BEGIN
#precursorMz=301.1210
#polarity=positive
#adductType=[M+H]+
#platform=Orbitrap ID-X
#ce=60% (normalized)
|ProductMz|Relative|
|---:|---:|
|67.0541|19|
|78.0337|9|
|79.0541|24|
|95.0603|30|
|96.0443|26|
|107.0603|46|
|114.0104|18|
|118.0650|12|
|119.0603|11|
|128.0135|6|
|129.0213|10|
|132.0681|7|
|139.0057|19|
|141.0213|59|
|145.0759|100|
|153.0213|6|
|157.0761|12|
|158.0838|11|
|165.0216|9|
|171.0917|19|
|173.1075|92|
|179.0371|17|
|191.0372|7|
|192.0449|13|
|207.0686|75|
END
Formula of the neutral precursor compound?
C16H17ClN4
In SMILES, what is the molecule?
Clc1cnccc1N1CCC2CN(c3ccccn3)CC21
